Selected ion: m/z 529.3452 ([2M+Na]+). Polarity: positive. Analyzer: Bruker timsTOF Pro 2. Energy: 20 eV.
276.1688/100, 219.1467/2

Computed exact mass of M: 253.1790
Deduce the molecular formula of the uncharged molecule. C13H23N3O2
Annotated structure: CCCCN(CCCC)C(=O)Cc1nonc1C
